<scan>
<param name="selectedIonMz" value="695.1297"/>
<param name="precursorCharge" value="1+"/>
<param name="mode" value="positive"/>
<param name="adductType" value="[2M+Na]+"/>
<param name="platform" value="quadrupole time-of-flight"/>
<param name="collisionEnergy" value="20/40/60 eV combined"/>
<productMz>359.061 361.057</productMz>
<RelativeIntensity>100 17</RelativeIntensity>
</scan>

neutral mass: 336.0699
formula: C16H17ClN2O2S
